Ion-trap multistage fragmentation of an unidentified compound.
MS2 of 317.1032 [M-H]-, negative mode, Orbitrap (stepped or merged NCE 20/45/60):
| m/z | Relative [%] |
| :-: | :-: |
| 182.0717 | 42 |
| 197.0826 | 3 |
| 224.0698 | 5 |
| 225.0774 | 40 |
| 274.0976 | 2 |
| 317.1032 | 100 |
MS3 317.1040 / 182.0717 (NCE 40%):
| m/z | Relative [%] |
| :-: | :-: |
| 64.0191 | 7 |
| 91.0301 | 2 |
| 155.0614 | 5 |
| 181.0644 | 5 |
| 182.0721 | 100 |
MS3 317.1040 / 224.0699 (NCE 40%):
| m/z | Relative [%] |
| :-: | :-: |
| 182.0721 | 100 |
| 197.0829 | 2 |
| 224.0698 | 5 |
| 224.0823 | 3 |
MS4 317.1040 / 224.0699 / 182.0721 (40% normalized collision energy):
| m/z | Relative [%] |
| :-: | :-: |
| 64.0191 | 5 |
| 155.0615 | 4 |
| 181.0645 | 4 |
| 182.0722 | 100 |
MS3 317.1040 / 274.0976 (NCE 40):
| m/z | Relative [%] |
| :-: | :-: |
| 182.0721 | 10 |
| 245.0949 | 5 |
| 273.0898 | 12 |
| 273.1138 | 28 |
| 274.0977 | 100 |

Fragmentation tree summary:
C18H13N4O2-, minus C7H5NO2 gives C11H8N3-
C18H13N4O2-, minus C6H5O gives C12H8N4O-, minus CNO gives C11H8N3-
C18H13N4O2-, minus CHNO gives C17H12N3O-
From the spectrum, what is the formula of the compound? C18H14N4O2. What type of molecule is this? Organoheterocyclic compounds > Pyrroles > Substituted pyrroles. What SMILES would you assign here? Nc1cccc(-c2cc3c(Oc4cccc(O)c4)ncnc3[nH]2)c1.
